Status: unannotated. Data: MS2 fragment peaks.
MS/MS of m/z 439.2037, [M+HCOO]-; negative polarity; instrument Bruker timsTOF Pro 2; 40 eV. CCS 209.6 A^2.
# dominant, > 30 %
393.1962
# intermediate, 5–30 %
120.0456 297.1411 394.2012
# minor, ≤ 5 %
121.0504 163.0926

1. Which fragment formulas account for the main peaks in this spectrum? 393.1962 C24H26FN2O2-; 297.1411 C18H18FN2O-; 120.0456 C7H6NO-
2. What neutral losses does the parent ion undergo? CH2O2 (formic acid from the adduct) to 393.1962
3. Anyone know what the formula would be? C24H27FN2O2
4. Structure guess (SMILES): O=C(NC1CCN(C(=O)C2(c3cccc(F)c3)CCCC2)CC1)c1ccccc1
5. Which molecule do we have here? N-{1-[1-(3-fluorophenyl)cyclopentanecarbonyl]piperidin-4-yl}benzamide
